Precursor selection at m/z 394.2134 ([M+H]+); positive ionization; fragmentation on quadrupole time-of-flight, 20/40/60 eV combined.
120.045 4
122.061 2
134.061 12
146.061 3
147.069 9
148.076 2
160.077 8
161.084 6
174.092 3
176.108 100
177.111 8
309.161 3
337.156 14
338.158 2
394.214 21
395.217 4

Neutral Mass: 393.2052
Formula: C23H27N3O3
Precursor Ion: C23H28N3O3+
Fragments: 337.156 C20H21N2O3+; 176.108 C11H14NO+; 134.061 C8H8NO+
Smiles: CCC1CN(CC(=O)NCc2cccc(C(=O)NC3CC3)c2)c2ccccc2O1
